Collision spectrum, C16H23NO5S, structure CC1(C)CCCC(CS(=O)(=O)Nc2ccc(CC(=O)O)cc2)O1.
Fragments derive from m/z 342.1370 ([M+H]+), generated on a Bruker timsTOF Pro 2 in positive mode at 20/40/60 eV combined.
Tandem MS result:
```
	[106.066]=69 = C7H8N+
	[109.102]=28 = C8H13+
	[150.055]=15 = C8H8NO2+
	[151.063]=29 = C8H9NO2+
	[152.071]=19 = C8H10NO2+
	[153.024]=11
	[198.022]=19 = C8H8NO3S+
	[324.127]=100 = C16H22NO4S+
```
CCS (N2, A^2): 184.3
